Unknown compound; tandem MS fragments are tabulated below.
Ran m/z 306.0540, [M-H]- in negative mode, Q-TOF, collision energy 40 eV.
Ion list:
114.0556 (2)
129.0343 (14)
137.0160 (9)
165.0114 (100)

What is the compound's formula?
C15H14ClNO4
SMILES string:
O=C(O)C1CCN(C(=O)C2=Cc3cc(Cl)ccc3OC2)C1
State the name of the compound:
1-(6-chloro-2H-chromene-3-carbonyl)pyrrolidine-3-carboxylic acid
